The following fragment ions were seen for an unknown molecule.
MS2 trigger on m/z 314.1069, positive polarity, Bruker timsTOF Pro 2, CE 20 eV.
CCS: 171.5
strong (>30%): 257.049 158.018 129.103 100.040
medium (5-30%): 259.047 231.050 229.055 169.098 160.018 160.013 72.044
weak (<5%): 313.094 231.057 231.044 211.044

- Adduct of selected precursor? [M+H]+
- Determine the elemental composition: C14H17ClFN3O2
- Structure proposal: CN(CC(=O)NC1CC1)C(=O)CNc1ccc(Cl)cc1F
